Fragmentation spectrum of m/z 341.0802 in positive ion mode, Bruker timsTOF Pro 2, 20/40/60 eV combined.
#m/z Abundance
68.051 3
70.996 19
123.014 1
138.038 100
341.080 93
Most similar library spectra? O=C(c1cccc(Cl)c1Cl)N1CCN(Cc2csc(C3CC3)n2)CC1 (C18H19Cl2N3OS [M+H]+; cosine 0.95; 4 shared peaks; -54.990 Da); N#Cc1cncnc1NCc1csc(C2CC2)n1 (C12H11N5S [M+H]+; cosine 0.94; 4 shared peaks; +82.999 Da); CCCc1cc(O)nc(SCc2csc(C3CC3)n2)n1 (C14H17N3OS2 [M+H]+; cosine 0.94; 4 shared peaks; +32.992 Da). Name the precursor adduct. [M+H]+. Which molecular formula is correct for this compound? C13H11F3N6S. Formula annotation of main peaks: 138.038 C7H8NS+. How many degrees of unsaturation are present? 10. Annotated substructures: thiazole, pyrimidine, trifluoromethyl. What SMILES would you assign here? FC(F)(F)c1cc(NCc2csc(C3CC3)n2)n2ncnc2n1.
